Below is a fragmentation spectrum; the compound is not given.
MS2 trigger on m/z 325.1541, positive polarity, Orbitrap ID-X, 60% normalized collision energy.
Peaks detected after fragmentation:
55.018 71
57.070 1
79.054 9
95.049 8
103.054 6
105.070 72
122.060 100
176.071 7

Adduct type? [M+H]+
Dominant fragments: 176.071 C10H10NO2+, 122.060 C7H8NO+, 105.070 C8H9+, 103.054 C8H7+, 95.049 C6H7O+, 79.054 C6H7+, 55.018 C3H3O+
Best-fit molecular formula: C19H20N2O3
Structural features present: amide; lactam; benzene ring
Structure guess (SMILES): CC(NC(=O)CN1C(=O)CCOc2ccccc21)c1ccccc1
